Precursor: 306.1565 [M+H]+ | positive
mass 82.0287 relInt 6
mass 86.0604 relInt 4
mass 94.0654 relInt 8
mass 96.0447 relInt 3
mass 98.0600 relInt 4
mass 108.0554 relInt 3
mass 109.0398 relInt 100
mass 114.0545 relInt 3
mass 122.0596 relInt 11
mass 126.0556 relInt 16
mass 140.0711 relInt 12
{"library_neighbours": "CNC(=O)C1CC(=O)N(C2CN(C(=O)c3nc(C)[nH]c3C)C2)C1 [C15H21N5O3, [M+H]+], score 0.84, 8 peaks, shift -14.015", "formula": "C14H19N5O3", "smiles": "CNC(=O)C1CC(=O)N(C2CN(C(=O)c3cn[nH]c3C)C2)C1", "instrument": "Bruker timsTOF Pro 2", "collision_energy": "60 eV", "ccs": "164.7"}
